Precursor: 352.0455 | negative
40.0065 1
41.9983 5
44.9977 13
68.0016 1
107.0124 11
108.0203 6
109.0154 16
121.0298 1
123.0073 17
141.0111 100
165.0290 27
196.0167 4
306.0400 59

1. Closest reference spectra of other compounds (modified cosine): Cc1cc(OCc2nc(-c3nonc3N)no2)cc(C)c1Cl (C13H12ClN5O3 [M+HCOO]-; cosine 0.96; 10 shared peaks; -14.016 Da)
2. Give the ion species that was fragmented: [M+HCOO]-
3. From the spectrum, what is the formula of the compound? C12H10ClN5O3
4. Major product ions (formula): 306.0400 C12H9ClN5O3-, 165.0290 C5H3N5O2-, 141.0111 C7H6ClO-, 109.0154 C3HN4O-
5. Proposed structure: Cc1cc(Cl)ccc1OCc1nc(-c2nonc2N)no1
6. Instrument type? Orbitrap ID-X, MSn scans merged into one pseudo-MS2
7. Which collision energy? merged NCE 15/20/40/60
